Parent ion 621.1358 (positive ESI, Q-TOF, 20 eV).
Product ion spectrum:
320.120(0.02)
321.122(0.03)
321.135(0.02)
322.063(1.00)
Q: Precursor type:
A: [2M+Na]+
Q: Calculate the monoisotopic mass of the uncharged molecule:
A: 299.0740
Q: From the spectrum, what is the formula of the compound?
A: C12H14FN3O3S
Q: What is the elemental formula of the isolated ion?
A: C24H28F2N6NaO6S2+
